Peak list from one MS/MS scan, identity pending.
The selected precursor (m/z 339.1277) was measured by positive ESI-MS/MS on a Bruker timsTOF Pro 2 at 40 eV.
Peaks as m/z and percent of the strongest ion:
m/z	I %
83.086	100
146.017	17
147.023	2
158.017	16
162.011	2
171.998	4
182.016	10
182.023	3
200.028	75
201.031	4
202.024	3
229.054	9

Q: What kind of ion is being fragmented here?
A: [M+H]+
Q: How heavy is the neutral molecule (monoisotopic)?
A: 338.1197
Q: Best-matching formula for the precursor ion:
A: C17H21ClFN2O2+
Q: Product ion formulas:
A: 200.028 C9H8ClFNO+; 146.017 C6H6ClFN+; 83.086 C6H11+
Q: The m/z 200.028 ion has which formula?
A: C9H8ClFNO+
Q: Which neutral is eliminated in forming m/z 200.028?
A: C8H13NO
Q: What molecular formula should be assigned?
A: C17H20ClFN2O2
Q: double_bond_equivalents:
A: 8
Q: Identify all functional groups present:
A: amide, benzene ring, aryl fluoride, aryl chloride
Q: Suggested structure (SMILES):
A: O=C(Nc1cccc(F)c1Cl)C1CN(C(=O)C2CCCCC2)C1
